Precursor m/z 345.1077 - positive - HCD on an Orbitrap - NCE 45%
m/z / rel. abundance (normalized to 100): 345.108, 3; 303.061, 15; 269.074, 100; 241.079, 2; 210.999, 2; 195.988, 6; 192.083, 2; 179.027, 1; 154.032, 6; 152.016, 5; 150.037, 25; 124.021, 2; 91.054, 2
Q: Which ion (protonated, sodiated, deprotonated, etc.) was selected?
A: [M+H]+
Q: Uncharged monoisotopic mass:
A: 344.1017
Q: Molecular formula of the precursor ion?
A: C18H21N2OS2+
Q: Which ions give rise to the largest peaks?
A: 303.061 C15H15N2OS2+; 269.074 C15H13N2OS+; 195.988 C8H6NOS2+
Q: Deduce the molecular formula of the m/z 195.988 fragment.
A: C8H6NOS2+
Q: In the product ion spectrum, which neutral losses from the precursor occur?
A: C3H6 (propene) to 303.061
Q: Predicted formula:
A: C18H20N2OS2
Q: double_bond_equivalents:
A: 10
Q: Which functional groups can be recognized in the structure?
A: thioether, benzene ring, thiophene, pyrimidine
Q: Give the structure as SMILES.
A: CCCSc1nc2sc(C)c(C)c2c(=O)n1-c1cccc(C)c1
